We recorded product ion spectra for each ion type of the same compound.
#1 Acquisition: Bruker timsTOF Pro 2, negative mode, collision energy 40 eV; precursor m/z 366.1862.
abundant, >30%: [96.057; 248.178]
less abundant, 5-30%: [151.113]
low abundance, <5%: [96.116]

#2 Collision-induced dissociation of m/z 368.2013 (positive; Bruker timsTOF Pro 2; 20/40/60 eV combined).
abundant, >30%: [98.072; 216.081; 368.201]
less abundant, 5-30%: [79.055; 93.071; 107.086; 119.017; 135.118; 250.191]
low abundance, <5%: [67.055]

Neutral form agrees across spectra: 367.1935 from 366.1862 as [M-H]-, 367.1940 from 368.2013 as [M+H]+.
{"formula": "C18H29N3O3S", "fragments": "from the [M-H]- precursor, 248.178 C14H22N3O-, 151.113 C10H15O-, 96.057 C4H6N3-", "smiles": "C1CCCCC1CCCC(=O)Nc1cc(C)nn1C1CCS(=O)(=O)C1"}
